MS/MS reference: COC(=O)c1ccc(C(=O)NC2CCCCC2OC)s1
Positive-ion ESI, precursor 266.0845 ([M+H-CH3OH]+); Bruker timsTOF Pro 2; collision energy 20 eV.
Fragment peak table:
168.996 100 (C7H5O3S+), 266.083 74 (C13H16NO3S+), 186.019 21, 74.061 20 (C3H8NO+), 81.071 13 (C6H9+)
